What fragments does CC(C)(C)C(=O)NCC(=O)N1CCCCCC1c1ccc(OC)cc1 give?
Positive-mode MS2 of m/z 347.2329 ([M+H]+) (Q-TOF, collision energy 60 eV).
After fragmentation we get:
77.0397 6 C6H5+
78.0480 4 C6H6+
91.0554 14 C7H7+
115.0551 4 C9H7+
117.0706 3 C9H9+
121.0659 100 C8H9O+
135.0813 2 C9H11O+
147.0815 9 C10H11O+
Collision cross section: 184.8
